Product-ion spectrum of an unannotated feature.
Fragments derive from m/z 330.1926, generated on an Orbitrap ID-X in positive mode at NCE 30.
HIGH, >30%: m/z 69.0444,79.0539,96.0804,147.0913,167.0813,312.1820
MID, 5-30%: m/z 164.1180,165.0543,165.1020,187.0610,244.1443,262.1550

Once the [M+H]+ adduct is accounted for, M = 330.1926 - 1.0073 = 329.1853 Da.
There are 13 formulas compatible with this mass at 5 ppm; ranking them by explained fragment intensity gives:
C17H23N5O2 +0.5 ppm, 96%
C14H24FN5O3 -3.0 ppm, 88%
C12H24ClN9 +3.1 ppm, 88%
C15H28N3O3P -4.6 ppm, 88%
C12H23F4N5O +4.4 ppm, 51%
Discriminating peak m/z 312.1820: C17H23N5O2 explains as C17H22N5O+; C12H24ClN9 has no candidate.
In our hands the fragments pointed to C17H23N5O2: +0.5 ppm, RDBE 9.
Explained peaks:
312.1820 C17H22N5O+, loss of water (H2O)
147.0913 C9H11N2+, loss of C8H13N3O2
96.0804 C6H10N+, loss of C11H14N4O2
79.0539 C6H7+, loss of C11H17N5O2
69.0444 C3H5N2+, loss of C14H19N3O2
These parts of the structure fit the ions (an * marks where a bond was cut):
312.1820 *C1CC(Cn2cccn2)CC1NC(=O)c1[nH]ncc1C1CCC1
147.0913 *C1CC(Cn2cccn2)CC1*
69.0444 *n1cccn1
Compound: O=C(NC1CC(Cn2cccn2)CC1O)c1[nH]ncc1C1CCC1; Formula: C17H23N5O2
